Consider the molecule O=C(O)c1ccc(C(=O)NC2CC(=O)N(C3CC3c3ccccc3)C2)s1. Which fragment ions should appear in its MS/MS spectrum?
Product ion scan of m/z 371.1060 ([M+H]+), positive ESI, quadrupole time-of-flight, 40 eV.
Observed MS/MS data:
peak_mz = [84.0452,91.0551,96.0449,105.0701,115.0554,117.0704,129.0707,131.0734,134.0964,141.0015,142.0781,144.0812,154.9807,155.0862,157.0882,168.0115,172.1127,182.0989,196.0069,200.1077];
rel = [0.04,0.56,0.16,0.10,0.27,0.98,0.04,0.03,0.02,0.09,0.02,0.04,0.28,0.07,0.03,0.11,1.00,0.03,0.19,0.31];
annotation = ["C4H6NO+","C7H7+","C5H6NO+","C8H9+","C9H7+","C9H9+","C10H9+","C9H9N+","C9H12N+","C6H5O2S+","C11H10+","C10H10N+","C6H3O3S+","C12H11+","C11H11N+","C7H6NO2S+","C12H14N+","","C8H6NO3S+","C13H14NO+"]
